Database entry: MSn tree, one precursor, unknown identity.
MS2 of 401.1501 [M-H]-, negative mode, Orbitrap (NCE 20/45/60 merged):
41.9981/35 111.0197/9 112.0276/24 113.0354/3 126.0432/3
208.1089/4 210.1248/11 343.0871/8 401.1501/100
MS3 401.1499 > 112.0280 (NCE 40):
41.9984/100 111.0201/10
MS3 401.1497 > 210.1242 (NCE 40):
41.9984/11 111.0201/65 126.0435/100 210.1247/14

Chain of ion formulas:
C19H22ClN6O2- -(C9H6ClN3)-> C10H16N3O2-
Q: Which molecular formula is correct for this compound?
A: C19H23ClN6O2
Q: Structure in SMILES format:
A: Cn1c(CN2CCC(C3(C)NC(=O)NC3=O)CC2)nnc1-c1ccc(Cl)cc1
